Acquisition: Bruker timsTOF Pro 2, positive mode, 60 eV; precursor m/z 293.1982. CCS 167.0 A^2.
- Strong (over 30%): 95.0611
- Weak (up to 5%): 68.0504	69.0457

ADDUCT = [M+H]+
FORMULA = C15H24N4O2
FRAGMENTS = 95.0611 C5H7N2+
SMILES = CC(C(=O)N(C)CC(=O)N1CCCC1(C)C)n1cccn1
